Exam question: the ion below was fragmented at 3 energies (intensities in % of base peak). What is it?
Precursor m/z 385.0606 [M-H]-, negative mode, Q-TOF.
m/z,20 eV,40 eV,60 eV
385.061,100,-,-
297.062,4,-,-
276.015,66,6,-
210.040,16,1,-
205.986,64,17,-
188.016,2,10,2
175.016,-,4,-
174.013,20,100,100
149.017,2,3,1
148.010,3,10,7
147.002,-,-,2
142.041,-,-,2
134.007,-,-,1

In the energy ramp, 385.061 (C18H14FN4OS2-) starts as the base peak and 174.013 (C8H4N3S-) ends as it.
FRAGMENTS	276.015 C11H8N4OS2-; 210.040 C10H9FNOS-; 205.986 C8H4N3S2-; 174.013 C8H4N3S-
FORMULA	C18H15FN4OS2
SMILES	C(C)(Sc1nnc2sc3ccccc3n12)C(=O)NCc1ccc(F)cc1
